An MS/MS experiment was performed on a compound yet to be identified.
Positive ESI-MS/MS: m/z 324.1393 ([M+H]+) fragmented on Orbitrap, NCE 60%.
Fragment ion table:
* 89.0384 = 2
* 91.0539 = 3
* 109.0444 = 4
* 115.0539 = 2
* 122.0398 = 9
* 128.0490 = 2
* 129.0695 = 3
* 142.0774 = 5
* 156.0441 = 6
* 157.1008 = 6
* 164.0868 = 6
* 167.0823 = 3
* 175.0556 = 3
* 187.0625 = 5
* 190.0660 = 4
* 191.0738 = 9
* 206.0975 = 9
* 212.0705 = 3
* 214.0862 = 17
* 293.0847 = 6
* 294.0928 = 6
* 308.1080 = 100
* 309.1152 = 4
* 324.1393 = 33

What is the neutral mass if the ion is [M+H]+? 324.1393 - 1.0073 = 323.1320 Da.
Only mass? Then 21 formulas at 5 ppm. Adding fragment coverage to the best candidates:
C20H18FNO2 -0.4 ppm, 99%
C11H20F2N5O2P -0.8 ppm, 91%
C10H16F3N7O2 +0.8 ppm, 94%
C13H18FN7S -2.5 ppm, 82%
C17H19F2NO3 -3.9 ppm, 96%
m/z 309.1152: C19H16FNO2+ (C20H18FNO2); unassigned (C17H19F2NO3).
best_formula=C20H18FNO2 ppm_error=-0.4 rdbe=12
The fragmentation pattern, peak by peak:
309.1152 C19H16FNO2+, loss of a methyl radical (CH3)
308.1080 C19H15FNO2+, loss of CH4
294.0928 C18H13FNO2+, loss of C2H6
293.0847 C18H12FNO2+, loss of C2H7
214.0862 C13H12NO2+, loss of C7H7F
206.0975 C12H13FNO+, loss of C8H6O
187.0625 C11H9NO2+, loss of C9H10F
156.0441 C10H6NO+, loss of C10H13FO
109.0444 C7H6F+, loss of C13H13NO2; fluorobenzyl
Everything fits CC(C)c1cc(O)c(-c2ccccc2)c(=O)n1-c1ccc(F)cc1, a C20H18FNO2 molecule.
